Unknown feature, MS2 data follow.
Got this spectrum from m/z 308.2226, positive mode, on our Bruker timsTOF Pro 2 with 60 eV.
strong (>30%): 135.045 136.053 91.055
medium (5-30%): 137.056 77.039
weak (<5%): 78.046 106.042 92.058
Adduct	[M+H]+
Formula	C18H29NO3
Groups	alcohol, methoxy, secondary amine, benzene ring
Smiles	COc1cccc(CNC2CCC(O)(C(C)C)CC2)c1OC
Name	4-{[(2,3-dimethoxyphenyl)methyl]amino}-1-(propan-2-yl)cyclohexan-1-ol
